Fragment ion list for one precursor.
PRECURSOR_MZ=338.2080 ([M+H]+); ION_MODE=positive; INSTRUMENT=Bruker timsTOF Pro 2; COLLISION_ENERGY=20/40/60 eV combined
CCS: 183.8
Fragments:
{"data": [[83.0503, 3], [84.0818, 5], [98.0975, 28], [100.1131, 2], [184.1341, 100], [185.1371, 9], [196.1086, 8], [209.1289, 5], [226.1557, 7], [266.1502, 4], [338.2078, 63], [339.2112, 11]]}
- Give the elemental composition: C17H27N3O4
- What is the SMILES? CC1(C)CN(Cc2noc(C3CCOCC3)n2)CC2(CCOC2)O1
